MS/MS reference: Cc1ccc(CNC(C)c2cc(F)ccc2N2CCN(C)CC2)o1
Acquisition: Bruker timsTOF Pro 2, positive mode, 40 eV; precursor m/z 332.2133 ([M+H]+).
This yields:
(70.066 | 0.116) C4H8N+, (95.050 | 0.542) C6H7O+, (136.057 | 0.141) C8H7FN+, (150.072 | 0.205) C9H9FN+, (163.079 | 0.213) C10H10FN+, (178.104 | 1.000) C11H13FN+, (206.122 | 0.509) C12H15FN2+, (221.145 | 0.271) C13H18FN2+
